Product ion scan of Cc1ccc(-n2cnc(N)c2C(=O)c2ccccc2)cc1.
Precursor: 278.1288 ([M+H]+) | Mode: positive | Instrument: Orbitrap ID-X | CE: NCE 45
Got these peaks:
77.038 8 = C6H5+; 105.033 100 = C7H5O+; 106.065 9; 116.049 6; 118.065 36; 145.076 9 = C9H9N2+; 155.060 6 = C10H7N2+; 172.087 6 = C10H10N3+; 200.082 35 = C11H10N3O+; 261.102 72 = C17H13N2O+; 278.129 9 = C17H16N3O+
